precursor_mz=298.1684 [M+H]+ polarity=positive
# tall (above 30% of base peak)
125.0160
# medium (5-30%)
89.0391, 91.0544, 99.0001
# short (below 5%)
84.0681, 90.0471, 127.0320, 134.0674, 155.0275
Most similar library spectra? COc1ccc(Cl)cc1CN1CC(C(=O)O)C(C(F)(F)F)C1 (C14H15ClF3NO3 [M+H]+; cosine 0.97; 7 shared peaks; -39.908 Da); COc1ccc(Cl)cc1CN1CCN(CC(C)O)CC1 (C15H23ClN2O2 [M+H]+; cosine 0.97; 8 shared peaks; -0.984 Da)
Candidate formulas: C12H27NO5S (+0.4 ppm), C15H24ClN3O (+1.1 ppm), C13H29ClNO2P (-4.4 ppm), C12H24FNO6 (+7.9 ppm); 19 CHNOPSFCl formulas within 10 ppm
Anyone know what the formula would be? C15H24ClN3O
Signature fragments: 125.0160 = chlorobenzyl; 91.0544 = benzyl/tropylium
Tentative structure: COc1ccc(Cl)cc1CN1CCN(CCCN)CC1
Instrument: Bruker timsTOF Pro 2
CE: 60 eV
CCS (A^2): 175.3
